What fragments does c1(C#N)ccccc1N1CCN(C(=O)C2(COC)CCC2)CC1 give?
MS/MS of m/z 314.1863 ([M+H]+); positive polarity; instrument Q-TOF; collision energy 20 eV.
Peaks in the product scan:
67.055:20[C5H7+] 95.050:2[C6H7O+] 99.081:100[C6H11O+] 127.076:17[C7H11O2+] 186.103:4[C11H12N3+] 188.119:2[C11H14N3+] 282.161:3[C17H20N3O+] 314.187:31[C18H24N3O2+]
CCS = 173.4
